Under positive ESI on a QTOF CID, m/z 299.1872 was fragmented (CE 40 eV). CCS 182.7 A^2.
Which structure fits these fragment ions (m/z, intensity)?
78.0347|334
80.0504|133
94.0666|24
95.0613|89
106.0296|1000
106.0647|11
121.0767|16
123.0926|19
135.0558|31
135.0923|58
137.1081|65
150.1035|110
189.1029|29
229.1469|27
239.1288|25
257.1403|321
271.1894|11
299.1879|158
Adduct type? [M+H]+
Which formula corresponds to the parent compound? C17H22N4O
Which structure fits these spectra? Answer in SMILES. CCCn1nccc1C1CCN(C(=O)c2ccncc2)CC1
